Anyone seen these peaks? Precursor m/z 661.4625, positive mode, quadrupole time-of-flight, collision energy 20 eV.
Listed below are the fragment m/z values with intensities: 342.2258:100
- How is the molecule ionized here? [2M+Na]+
- Best-fit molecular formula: C17H29N5O
- Which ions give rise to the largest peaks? 342.2258 C17H29N5NaO+
